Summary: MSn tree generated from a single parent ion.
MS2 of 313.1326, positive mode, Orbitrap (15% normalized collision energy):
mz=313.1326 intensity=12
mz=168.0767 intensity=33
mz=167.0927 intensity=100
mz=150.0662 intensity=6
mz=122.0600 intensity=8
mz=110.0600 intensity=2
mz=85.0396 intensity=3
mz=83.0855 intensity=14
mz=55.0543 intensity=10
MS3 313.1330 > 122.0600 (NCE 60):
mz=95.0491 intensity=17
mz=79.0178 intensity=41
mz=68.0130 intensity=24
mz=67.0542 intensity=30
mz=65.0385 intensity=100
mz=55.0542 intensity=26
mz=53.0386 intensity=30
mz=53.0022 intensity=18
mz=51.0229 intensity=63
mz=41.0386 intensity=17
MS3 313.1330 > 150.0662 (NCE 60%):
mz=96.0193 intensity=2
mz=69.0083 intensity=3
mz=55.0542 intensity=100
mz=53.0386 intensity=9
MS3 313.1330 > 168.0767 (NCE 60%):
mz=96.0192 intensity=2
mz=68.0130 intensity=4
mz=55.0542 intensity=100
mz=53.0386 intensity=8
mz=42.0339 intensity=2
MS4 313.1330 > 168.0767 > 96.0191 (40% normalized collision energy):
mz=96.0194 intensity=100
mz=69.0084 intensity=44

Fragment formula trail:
C13H21N4O3S+ -(C6H13NO2S)-> C7H8N3O+
adduct	[M+H]+
formula	C13H20N4O3S
smiles	O=C(NS(=O)(=O)C1CCCCC1)c1cn(CC2CC2)nn1
